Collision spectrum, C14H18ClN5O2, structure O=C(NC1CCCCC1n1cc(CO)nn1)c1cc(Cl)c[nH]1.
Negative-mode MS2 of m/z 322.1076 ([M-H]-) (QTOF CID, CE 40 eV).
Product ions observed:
98.037:1.00 99.996:0.33 68.026:0.26 223.064:0.26 137.108:0.15 143.001:0.12 135.093:0.04
CCS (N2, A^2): 173.1
